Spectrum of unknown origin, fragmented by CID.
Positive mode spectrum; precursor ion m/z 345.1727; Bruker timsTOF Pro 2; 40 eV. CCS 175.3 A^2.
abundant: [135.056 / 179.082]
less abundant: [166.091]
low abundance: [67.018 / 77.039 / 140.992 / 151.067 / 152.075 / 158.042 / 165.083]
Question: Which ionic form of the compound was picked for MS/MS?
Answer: [M+H]+
Question: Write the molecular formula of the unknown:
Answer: C18H21FN4O2
Question: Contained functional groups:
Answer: amide, aniline nitrogen, benzene ring, pyrazole, aryl fluoride
Question: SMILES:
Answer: c12[nH]nc(C(=O)N3CCN(C)c4cc(F)ccc43)c1CC(C)OC2C
